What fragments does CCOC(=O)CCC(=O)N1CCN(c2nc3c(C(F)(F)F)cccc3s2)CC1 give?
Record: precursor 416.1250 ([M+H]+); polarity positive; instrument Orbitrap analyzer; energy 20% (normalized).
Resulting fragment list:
370.083 999
416.125 635
129.054 283
101.023 128
288.078 61
396.119 42
342.088 31
